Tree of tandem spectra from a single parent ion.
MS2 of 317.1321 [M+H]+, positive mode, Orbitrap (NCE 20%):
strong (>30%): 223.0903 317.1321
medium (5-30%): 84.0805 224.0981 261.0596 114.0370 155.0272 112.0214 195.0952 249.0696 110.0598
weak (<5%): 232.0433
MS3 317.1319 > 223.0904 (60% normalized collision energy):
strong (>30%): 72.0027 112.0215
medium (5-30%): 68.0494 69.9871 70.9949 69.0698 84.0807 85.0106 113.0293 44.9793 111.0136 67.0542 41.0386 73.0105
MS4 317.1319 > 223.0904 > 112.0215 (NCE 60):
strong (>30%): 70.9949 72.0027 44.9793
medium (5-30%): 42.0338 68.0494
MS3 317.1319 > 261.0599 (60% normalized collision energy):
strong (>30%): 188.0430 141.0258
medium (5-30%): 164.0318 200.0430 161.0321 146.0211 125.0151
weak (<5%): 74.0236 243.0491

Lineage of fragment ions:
C17H21N2O2S+ -(C6H6O)-> C11H15N2OS+ -(C6H9NO)-> C5H6NS+
formula	C17H20N2O2S
smiles	c1ccccc1OCc1nc(C)c(C(=O)NC2CCCC2)s1
